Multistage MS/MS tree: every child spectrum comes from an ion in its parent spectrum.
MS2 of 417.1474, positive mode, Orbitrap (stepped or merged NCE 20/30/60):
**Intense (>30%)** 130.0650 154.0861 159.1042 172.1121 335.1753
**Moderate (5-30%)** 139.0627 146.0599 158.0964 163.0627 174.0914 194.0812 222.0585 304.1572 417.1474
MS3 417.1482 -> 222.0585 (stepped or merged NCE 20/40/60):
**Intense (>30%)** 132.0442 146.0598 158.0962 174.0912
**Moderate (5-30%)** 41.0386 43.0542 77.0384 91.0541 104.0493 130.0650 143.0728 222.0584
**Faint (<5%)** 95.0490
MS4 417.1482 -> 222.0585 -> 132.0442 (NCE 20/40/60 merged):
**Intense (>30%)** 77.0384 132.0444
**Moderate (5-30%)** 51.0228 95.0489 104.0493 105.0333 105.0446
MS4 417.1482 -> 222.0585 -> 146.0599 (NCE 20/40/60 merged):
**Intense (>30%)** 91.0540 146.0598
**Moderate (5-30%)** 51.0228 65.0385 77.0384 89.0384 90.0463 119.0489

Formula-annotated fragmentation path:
C21H25N2O5S+ -(C10H13NO3)-> C11H12NO2S+ -(C3H6OS)-> C8H6NO+
C21H25N2O5S+ -(C10H13NO3)-> C11H12NO2S+ -(C2H4OS)-> C9H8NO+
{"adduct": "[M+H]+", "formula": "C21H24N2O5S", "smiles": "CCCn1cc(S(=O)(=O)CC(=O)Nc2ccc(OC)cc2OC)c2ccccc21"}
